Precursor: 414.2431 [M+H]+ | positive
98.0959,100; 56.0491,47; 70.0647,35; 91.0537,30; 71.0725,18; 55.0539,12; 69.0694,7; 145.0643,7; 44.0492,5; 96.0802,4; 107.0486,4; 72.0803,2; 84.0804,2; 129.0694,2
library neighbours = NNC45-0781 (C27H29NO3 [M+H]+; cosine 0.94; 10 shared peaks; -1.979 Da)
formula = C28H31NO2
rdbe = 14
name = Lasofoxifene
smiles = Oc1ccc2c(c1)CCC(c1ccccc1)C2c1ccc(OCCN2CCCC2)cc1
instrument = Orbitrap ID-X
collision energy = 60% (normalized)
